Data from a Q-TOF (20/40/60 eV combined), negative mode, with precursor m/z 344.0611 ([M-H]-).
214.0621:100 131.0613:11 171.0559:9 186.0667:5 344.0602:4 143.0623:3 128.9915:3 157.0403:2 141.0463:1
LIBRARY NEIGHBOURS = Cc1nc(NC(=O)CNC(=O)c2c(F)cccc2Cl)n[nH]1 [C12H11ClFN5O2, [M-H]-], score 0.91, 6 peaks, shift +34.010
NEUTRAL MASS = 345.0680
FORMULA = C17H13ClFN3O2
FRAGMENTS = 214.0621 C11H8N3O2-; 186.0667 C10H8N3O-; 171.0559 C10H7N2O-; 131.0613 C8H7N2-
SMILES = Fc1cccc(Cl)c1C(=O)NCC(=O)Nc1cccc2[nH]ccc12
